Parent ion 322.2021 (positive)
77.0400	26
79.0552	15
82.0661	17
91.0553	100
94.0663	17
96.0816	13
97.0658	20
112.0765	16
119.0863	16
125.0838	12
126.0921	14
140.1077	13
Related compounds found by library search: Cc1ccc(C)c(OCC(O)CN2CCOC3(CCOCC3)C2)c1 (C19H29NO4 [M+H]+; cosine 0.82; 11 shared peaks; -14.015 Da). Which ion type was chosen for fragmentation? [M+H]+. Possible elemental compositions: C18H27NO4 (+2.5 ppm), C16H29F2NOS (+3.2 ppm), C19H28FNS (+6.8 ppm), C18H28ClN3 (-7.3 ppm), C11H24FN7O3 (+7.3 ppm); 15 CHNOPSFCl formulas within 10 ppm. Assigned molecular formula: C18H27NO4. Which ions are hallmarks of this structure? 77.0400 = phenyl. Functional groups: alcohol, tertiary amine, benzene ring, morpholine. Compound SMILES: Cc1ccccc1OCC(O)CN1CCOC2(CCOCC2)C1. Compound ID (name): 1-{1,9-dioxa-4-azaspiro[5.5]undecan-4-yl}-3-(2-methylphenoxy)propan-2-ol. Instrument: Bruker timsTOF Pro 2. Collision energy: 60 eV. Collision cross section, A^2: 177.4.
